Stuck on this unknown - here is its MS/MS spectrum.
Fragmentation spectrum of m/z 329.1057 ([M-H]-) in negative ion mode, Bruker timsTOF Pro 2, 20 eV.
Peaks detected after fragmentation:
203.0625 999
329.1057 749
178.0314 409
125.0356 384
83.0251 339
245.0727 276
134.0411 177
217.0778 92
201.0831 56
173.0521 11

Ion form [M-H]-; neutral M computed as 329.1057 + 1.0073 = 330.1130.
Formula: C16H15FN4O3, +0.5 ppm, RDBE 11 (one of 65 candidates at 10 ppm).
Peak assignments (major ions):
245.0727 C13H10FN2O2-, loss of C3H4N2O
217.0778 C12H10FN2O-, loss of C4H4N2O2
203.0625 C11H8FN2O-, loss of C5H6N2O2
201.0831 C12H10FN2-, loss of C4H4N2O3
134.0411 C8H5FN-, loss of C8H9N3O3
125.0356 C5H5N2O2-, loss of C11H9FN2O
83.0251 C3H3N2O-, loss of C13H11FN2O2
Likely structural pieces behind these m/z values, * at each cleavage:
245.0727 *C1CN(C(=O)c2cc3c(F)cccc3[nH]2)CCO1
217.0778 *CCN(C*)C(=O)c1cc2c(F)cccc2[nH]1
134.0411 *c1cc2c(F)cccc2[nH]1
83.0251 *c1nnc(C)o1
Verdict: c12cc(C(=O)N3CCOC(c4nnc(C)o4)C3)[nH]c1cccc2F (formula C16H15FN4O3).
